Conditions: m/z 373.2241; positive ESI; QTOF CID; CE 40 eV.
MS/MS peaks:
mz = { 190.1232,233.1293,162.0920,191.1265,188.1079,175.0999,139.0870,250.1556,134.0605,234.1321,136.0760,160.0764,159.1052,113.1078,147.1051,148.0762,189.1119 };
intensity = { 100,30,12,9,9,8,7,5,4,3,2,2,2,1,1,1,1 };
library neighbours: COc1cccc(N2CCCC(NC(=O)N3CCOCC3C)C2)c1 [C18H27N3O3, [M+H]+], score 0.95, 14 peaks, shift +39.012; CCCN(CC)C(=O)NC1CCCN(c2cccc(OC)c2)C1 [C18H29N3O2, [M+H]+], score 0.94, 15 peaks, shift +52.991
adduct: [M+H]+
neutral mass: 372.2161
candidate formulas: C14H34Cl2N6O (-0.8 ppm), C20H28N4O3 (+1.8 ppm), C18H30F2N4S (+2.4 ppm), C18H27F3N4O (+8.4 ppm), C12H29FN6O6 (+9.6 ppm); 49 CHNOPSFCl formulas within 10 ppm
formula: C20H28N4O3
fragments: 233.1293 C13H17N2O2+; 190.1232 C12H16NO+; 162.0920 C10H12NO+
groups: lactam; methoxy; aniline nitrogen; urea; benzene ring; piperidine; piperazine
smiles: COc1cccc(N2CCCC(NC(=O)N3CCN(C4CC4)C(=O)C3)C2)c1
